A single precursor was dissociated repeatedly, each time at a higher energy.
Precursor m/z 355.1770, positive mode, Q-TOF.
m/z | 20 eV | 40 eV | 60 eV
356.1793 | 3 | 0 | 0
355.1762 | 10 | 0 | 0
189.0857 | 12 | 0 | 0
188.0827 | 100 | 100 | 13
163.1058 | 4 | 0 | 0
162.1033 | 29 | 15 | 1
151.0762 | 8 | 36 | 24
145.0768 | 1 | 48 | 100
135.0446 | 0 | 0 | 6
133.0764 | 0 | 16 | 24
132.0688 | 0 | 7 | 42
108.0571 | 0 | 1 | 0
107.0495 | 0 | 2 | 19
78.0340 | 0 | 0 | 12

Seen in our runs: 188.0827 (C10H10N3O+) tops the low-energy scan, 145.0768 (C9H9N2+) tops the high-energy scan.
Which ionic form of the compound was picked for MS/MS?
[M+H]+
Main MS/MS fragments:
188.0827 C10H10N3O+, 162.1033 C9H12N3+, 151.0762 C9H11O2+, 145.0768 C9H9N2+, 133.0764 C8H9N2+, 132.0688 C8H8N2+, 107.0495 C7H7O+
Write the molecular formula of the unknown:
C19H22N4O3
Top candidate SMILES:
C(Cc1cn2ccccc2n1)NC(=O)NCc1ccc(OC)c(OC)c1
Compound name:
1-[(3,4-dimethoxyphenyl)methyl]-3-(2-{imidazo[1,2-a]pyridin-2-yl}ethyl)urea
